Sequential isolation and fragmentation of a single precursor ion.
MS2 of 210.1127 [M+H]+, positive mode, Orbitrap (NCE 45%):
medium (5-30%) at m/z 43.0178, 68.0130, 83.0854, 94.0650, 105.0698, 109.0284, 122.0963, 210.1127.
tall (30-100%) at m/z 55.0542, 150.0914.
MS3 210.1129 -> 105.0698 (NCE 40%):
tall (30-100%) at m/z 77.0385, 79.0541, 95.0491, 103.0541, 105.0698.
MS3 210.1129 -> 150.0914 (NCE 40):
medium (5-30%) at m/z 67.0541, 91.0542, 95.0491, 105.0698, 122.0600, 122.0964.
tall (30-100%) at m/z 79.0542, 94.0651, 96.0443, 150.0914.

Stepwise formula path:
C11H16NO3+ -(C2H4O2)-> C9H12NO+
Question: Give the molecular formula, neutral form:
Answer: C11H15NO3
Question: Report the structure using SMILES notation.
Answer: Cc1onc(C2CCCCC2)c1C(=O)O
